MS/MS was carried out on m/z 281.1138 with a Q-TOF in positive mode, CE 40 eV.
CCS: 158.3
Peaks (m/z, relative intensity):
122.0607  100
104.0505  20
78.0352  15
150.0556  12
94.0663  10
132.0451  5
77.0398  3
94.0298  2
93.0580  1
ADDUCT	[M+H]+
NEUTRAL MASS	280.1059
PRECURSOR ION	C13H17N2O5+
FRAGMENTS	150.0556 C8H8NO2+, 132.0451 C8H6NO+, 122.0607 C7H8NO+, 104.0505 C7H6N+, 94.0663 C6H8N+, 78.0352 C5H4N+
FORMULA	C13H16N2O5
RDBE	7
GROUPS	carboxylic acid, amide, pyridine, morpholine
SMILES	n1cccc(OCC)c1C(=O)N1CCOC(C(=O)O)C1
